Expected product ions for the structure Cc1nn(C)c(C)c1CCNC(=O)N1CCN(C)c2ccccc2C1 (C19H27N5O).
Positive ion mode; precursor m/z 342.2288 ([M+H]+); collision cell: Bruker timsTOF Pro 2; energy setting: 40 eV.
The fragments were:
LARGE (30-100%): 134.097 [C9H12N+] 137.108 [C8H13N2+] 146.097 [C10H12N+] 163.124 [C10H15N2+] 189.103 [C11H13N2O+]
MEDIUM (5-30%): 120.081 [C8H10N+] 131.074 [C9H9N+] 132.081 [C9H10N+] 174.080 180.114 [C9H14N3O+]
SMALL (0-5%): 91.055 [C7H7+] 118.065 [C8H8N+] 130.066 [C9H8N+]
CCS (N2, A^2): 169.9
